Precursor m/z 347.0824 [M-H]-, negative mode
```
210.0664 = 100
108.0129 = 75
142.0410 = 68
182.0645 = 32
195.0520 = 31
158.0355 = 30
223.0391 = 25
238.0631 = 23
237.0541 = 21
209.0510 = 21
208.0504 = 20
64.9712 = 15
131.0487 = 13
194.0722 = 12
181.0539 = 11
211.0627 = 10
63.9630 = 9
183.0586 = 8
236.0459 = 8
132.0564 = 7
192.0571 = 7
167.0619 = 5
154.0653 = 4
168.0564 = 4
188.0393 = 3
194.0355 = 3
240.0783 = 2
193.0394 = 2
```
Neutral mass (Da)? 348.0892
Formulas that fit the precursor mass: C15H16N4O4S (+1.3 ppm), C10H20O13 (-2.1 ppm), C17H18Cl2N4 (-3.4 ppm), C14H21Cl2F3O2 (+7.5 ppm); 108 CHNOPSFCl formulas within 10 ppm
Elemental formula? C15H16N4O4S
Molecular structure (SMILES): Cc1oc(S(=O)(=O)N(C)C)cc1C(=O)Nc1ccc2c[nH]nc2c1
Instrument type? Bruker timsTOF Pro 2
Collision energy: 40 eV
Collision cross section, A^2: 185.4
